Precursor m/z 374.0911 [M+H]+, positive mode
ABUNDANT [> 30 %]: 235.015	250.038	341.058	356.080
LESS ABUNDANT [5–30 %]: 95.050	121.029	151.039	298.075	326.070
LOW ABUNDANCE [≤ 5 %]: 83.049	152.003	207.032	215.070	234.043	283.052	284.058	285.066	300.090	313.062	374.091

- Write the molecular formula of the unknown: C18H16ClN3O4
- Annotated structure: COc1ccc(Cl)cc1-c1cc(NC(=O)c2occ3c2CCOC3)[nH]n1
- MS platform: Bruker timsTOF Pro 2
- Which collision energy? 40 eV
- Collision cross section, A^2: 191.8
